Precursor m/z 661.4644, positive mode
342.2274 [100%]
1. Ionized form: [2M+Na]+
2. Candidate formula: C17H29N5O
3. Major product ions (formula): 342.2274 C17H29N5NaO+
4. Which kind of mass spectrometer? Bruker timsTOF Pro 2
5. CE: 40 eV
6. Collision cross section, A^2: 260.3
